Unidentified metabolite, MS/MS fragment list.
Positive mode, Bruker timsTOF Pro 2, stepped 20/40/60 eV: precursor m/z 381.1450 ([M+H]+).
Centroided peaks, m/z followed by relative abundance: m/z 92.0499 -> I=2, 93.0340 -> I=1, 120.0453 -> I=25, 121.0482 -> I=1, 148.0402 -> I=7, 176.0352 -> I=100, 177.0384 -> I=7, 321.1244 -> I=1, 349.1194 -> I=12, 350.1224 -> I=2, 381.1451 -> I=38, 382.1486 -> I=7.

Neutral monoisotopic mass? 380.1372
Give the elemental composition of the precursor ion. C21H21N2O5+
What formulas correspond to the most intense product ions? 349.1194 C20H17N2O4+; 176.0352 C9H6NO3+; 148.0402 C8H6NO2+; 120.0453 C7H6NO+
Give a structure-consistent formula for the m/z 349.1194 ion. C20H17N2O4+
Losses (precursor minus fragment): CH4O (methanol) to 349.1194
Suggest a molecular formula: C21H20N2O5
What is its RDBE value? 13
What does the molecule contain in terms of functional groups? ester; amide; methoxy; benzene ring; pyrrolidine
Compound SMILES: C(=O)(OC)C1CN(C(=O)c2cccc3c2oc(=O)n3C)CC1c1ccccc1
